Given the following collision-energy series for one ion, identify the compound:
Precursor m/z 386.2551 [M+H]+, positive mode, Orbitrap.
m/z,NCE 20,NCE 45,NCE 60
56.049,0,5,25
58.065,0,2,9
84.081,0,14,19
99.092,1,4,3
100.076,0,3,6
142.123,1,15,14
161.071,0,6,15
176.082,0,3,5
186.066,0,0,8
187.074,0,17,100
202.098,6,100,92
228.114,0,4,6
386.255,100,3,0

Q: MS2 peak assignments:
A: 202.098 C11H12N3O+; 161.071 C9H9N2O+; 142.123 C8H16NO+; 84.081 C5H10N+; 56.049 C3H6N+
Q: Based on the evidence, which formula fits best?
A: C21H31N5O2
Q: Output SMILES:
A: COc1cccc2ncnc(N3CCN(CC4CN(C(C)C)CCO4)CC3)c12
